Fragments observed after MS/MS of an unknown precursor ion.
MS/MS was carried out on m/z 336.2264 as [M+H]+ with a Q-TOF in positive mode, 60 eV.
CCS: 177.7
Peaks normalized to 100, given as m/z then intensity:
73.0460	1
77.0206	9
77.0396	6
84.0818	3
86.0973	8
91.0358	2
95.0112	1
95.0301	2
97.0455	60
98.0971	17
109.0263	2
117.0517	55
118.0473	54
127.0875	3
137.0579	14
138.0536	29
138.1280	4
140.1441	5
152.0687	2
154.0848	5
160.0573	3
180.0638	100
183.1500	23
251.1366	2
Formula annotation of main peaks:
183.1500 C10H19N2O+; 180.0638 C7H9F3NO+; 138.0536 C5H7F3N+; 118.0473 C5H6F2N+; 117.0517 C6H7F2+
Any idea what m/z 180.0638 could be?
C7H9F3NO+
Deduce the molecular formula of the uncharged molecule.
C16H28F3N3O
Which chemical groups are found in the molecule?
tertiary amine; urea; piperidine; trifluoromethyl
Structure, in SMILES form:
CC(CNC(=O)N1CCC(C(F)(F)F)CC1)CN1CCCCC1
Identified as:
N-[2-methyl-3-(piperidin-1-yl)propyl]-4-(trifluoromethyl)piperidine-1-carboxamide
